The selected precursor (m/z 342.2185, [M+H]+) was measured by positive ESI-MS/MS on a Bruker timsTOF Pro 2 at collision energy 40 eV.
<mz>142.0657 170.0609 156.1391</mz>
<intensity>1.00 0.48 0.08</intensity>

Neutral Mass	341.2103
Formula	C20H27N3O2
Fragments	170.0609 C11H8NO+, 156.1391 C9H18NO+, 142.0657 C10H8N+
Smiles	COCCN1CCC(CNC(=O)Cc2cccc3cccnc23)CC1
Name	N-{[1-(2-methoxyethyl)piperidin-4-yl]methyl}-2-(quinolin-8-yl)acetamide
